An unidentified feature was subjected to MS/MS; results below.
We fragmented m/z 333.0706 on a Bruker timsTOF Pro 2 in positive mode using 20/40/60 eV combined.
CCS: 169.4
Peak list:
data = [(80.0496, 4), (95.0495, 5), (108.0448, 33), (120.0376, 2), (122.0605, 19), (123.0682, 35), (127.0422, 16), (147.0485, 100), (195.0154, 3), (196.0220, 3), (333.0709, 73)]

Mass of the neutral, [M+H]+ basis: 333.0706 - 1.0073 = 332.0633 Da
Elemental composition C16H13FN2O3S (+0.7 ppm, RDBE 11), picked from 99 formulas within 10 ppm.
Which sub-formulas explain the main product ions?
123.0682 C7H9NO+, loss of C9H5FNO2S
122.0605 C7H8NO+, loss of C9H6FNO2S
108.0448 C6H6NO+, loss of C10H8FNO2S
95.0495 C6H7O+, loss of C10H7FN2O2S
80.0496 C5H6N+, loss of C11H8FNO3S
Best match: c1(NS(=O)(=O)c2ccc(F)c3ncccc23)ccc(OC)cc1 [C16H13FN2O3S]
